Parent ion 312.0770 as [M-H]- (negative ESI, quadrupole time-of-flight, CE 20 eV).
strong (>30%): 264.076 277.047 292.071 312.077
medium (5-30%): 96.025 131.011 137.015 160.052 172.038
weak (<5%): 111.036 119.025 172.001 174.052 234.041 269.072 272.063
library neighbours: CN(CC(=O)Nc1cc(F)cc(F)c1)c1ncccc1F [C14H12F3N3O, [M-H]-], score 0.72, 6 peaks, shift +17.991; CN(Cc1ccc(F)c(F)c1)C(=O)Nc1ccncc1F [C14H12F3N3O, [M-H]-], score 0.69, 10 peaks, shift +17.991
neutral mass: 313.0838
formula: C14H11F4N3O
fragments: 292.071 C14H9F3N3O-; 277.047 C13H6F3N3O-; 172.038 C8H5F3N-; 160.052 C8H6N3O-; 131.011 C6H2F3-
neutral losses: FH (hydrogen fluoride) to 292.071
groups: urea; benzene ring; pyridine; aryl fluoride
smiles: CN(Cc1cc(F)c(F)c(F)c1)C(=O)Nc1ccncc1F
name: 1-(3-fluoropyridin-4-yl)-3-methyl-3-[(3,4,5-trifluorophenyl)methyl]urea
